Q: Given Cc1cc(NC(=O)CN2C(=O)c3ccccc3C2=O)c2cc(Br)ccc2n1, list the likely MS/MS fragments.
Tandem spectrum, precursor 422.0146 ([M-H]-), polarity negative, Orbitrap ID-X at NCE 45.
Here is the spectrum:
{146.024 / 1000 = C8H4NO2- | 132.045 / 703 = C8H6NO- | 160.040 / 661 = C9H6NO2- | 78.918 / 281 = Br- | 234.987 / 165 = C10H8BrN2- | 260.966 / 113 = C11H6BrN2O- | 133.029 / 85 = C8H5O2- | 422.015 / 59 = C20H13BrN3O3- | 164.034 / 52 | 102.034 / 35 = C7H4N- | 41.998 / 34 = CNO- | 159.032 / 22 = C9H5NO2-}
